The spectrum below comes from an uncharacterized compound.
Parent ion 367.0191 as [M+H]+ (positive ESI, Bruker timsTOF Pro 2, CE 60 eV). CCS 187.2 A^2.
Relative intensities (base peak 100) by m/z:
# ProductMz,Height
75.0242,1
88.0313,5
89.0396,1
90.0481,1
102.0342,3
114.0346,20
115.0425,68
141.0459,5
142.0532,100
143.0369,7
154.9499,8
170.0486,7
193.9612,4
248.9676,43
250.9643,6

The [M+H]+ assignment implies a neutral mass of 367.0191 - 1.0073 = 366.0118 Da.
The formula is C17H11BrN4O (+0.5 ppm, RDBE 14).
Fragment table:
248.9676 C10H6BrN2O+, loss of C7H6N2
170.0486 C10H6N2O+, loss of C7H6BrN2
154.9499 C6H4Br+, loss of C11H8N4O
142.0532 C9H6N2+, loss of C8H6BrN2O
141.0459 C9H5N2+, loss of C8H7BrN2O
So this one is 1-(3-bromophenyl)-N-(4-cyanophenyl)-1H-pyrazole-3-carboxamide, C17H11BrN4O, with SMILES N#Cc1ccc(NC(=O)c2ccn(-c3cccc(Br)c3)n2)cc1.
